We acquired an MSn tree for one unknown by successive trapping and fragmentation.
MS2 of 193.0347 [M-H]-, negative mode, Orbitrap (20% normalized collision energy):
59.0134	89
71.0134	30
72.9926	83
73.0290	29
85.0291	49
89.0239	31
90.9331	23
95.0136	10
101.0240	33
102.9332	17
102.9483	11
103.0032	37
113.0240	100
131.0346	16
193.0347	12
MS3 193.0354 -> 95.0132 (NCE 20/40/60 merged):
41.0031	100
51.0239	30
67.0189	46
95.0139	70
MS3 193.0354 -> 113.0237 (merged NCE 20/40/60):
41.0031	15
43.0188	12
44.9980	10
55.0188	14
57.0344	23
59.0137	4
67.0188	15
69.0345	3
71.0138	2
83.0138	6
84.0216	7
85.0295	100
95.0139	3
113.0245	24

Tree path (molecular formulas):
C6H9O7- -(CH6O5)-> C5H3O2-
C6H9O7- -(CH4O4)-> C5H5O3-
{"formula": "C6H10O7", "class": "Organic oxygen compounds > Organooxygen compounds > Carbohydrates and carbohydrate conjugates", "np_class": "Carbohydrates > Saccharides > Monosaccharides", "smiles": "O=C(O)C1OC(O)C(O)C(O)C1O", "name": "D-GlcA"}
